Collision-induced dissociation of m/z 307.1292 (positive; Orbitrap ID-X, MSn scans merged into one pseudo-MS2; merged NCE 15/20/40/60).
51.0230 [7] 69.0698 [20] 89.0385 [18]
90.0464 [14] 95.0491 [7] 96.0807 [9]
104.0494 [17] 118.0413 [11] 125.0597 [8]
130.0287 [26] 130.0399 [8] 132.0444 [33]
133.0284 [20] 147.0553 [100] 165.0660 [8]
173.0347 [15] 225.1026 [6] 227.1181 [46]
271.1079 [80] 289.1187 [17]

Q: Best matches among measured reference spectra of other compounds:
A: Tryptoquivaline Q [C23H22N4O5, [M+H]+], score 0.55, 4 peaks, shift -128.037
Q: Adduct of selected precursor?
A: [M+H]+
Q: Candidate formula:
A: C15H18N2O5
Q: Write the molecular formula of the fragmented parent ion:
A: C15H19N2O5+
Q: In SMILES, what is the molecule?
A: O=C(O)CCCCCC(=O)NN=Cc1ccccc1C(=O)O
Q: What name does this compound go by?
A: IDE1
